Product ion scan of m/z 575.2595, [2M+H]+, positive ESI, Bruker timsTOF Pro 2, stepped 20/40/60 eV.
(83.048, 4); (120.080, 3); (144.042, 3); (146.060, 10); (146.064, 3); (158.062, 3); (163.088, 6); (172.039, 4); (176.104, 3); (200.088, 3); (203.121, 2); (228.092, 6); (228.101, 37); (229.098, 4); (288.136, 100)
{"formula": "C15H17N3O3", "smiles": "CC1CC1C(=O)Nc1ccc(C2CC(=O)NC(=O)N2)cc1"}
